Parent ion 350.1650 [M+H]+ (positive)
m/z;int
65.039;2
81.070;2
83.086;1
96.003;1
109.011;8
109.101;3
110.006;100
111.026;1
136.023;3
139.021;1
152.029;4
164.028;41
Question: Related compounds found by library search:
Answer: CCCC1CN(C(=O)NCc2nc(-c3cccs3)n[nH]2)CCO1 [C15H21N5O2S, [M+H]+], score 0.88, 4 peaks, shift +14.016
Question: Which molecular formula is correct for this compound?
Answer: C16H23N5O2S
Question: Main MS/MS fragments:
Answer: 164.028 C7H6N3S+, 152.029 C6H6N3S+, 136.023 C4H2N5O+
Question: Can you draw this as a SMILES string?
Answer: [nH]1nc(-c2cccs2)nc1CNC(=O)NC(CO)C1CCCCC1
Question: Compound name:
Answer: 1-(1-cyclohexyl-2-hydroxyethyl)-3-{[3-(thiophen-2-yl)-1H-1,2,4-triazol-5-yl]methyl}urea
Question: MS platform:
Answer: Bruker timsTOF Pro 2
Question: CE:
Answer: 60 eV
Question: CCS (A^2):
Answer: 189.8
